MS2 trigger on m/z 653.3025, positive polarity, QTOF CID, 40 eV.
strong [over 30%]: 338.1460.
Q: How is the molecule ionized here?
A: [2M+Na]+
Q: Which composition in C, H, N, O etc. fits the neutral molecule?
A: C15H20F3N3O
Q: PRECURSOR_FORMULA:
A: C30H40F6N6NaO2+
